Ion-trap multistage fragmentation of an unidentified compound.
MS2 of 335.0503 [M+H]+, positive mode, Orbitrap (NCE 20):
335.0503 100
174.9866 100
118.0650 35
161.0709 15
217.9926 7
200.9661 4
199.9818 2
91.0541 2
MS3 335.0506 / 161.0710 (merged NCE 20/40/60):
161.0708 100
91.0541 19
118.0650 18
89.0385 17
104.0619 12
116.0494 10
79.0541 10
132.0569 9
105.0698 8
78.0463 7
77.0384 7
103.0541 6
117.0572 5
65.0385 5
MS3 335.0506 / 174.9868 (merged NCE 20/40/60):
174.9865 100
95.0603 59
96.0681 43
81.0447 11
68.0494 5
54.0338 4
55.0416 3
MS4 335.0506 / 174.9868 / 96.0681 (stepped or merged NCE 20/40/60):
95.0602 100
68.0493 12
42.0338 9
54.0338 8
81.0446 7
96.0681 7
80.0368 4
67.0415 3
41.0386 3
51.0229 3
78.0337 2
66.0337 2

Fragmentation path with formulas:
C14H16BrN4O+, minus C5H7BrN2 gives C9H9N2O+
C14H16BrN4O+, minus C9H8N2O gives C5H8BrN2+, minus Br gives C5H8N2+
1. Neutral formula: C14H15BrN4O
2. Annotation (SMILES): Cc1ccccc1C=NNC(=O)c1c(Br)c(C)nn1C
